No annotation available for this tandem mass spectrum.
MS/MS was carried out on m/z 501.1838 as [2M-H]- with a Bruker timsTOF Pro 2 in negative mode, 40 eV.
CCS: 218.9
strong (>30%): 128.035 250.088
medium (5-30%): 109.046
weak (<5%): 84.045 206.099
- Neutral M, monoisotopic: 251.0958
- Parent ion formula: C26H27F2N2O6-
- Propose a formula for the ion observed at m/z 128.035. C5H6NO3-
- Which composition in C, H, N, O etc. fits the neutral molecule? C13H14FNO3
- Equivalents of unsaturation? 7
- Groups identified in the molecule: carboxylic acid; amide; benzene ring; aryl fluoride
- Any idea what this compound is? 2-{[2-(3-fluorophenyl)ethyl]carbamoyl}cyclopropane-1-carboxylic acid
- Structure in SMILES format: O=C(O)C1CC1C(=O)NCCc1cccc(F)c1
